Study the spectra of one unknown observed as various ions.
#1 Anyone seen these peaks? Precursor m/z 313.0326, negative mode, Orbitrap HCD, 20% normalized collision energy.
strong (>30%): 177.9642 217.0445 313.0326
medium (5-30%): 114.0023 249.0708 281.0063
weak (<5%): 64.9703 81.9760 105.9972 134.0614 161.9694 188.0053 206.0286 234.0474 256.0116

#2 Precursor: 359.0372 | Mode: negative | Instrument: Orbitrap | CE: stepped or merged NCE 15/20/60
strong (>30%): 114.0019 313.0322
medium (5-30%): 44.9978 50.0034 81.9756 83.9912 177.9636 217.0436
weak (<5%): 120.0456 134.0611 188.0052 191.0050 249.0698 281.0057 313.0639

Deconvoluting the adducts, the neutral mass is 314.0399 from 313.0326 as [M-H]-; 314.0390 from 359.0372 as [M+HCOO]-.
- From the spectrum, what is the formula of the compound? C12H14N2O4S2
- Label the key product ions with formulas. from the [M-H]- precursor, 281.0063 C11H9N2O3S2-, 177.9642 C4H4NO3S2-, 134.0614 C8H8NO-, 114.0023 C4H4NOS-
- Which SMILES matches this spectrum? CCN(c1cccc(O)c1)S(=O)(=O)c1csnc1OC
